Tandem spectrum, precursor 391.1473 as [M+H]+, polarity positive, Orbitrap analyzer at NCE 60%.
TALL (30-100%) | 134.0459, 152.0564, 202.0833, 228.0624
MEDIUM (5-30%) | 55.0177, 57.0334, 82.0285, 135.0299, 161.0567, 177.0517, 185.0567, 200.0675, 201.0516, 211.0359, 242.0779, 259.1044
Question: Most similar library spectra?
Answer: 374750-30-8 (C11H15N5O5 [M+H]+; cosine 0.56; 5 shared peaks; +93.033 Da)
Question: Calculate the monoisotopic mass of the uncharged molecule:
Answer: 390.1400
Question: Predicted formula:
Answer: C15H18N8O5
Question: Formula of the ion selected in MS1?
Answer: C15H19N8O5+
Question: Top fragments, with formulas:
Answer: 259.1044 C10H11N8O+, 228.0624 C9H6N7O+, 202.0833 C8H8N7+, 134.0459 C5H4N5+, 57.0334 C3H5O+
Question: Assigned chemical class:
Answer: Nucleosides, nucleotides, and analogues > Purine nucleosides
Question: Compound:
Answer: Regadenoson
Question: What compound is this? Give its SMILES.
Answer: CNC(=O)c1cnn(-c2nc(N)c3ncn(C4OC(CO)C(O)C4O)c3n2)c1
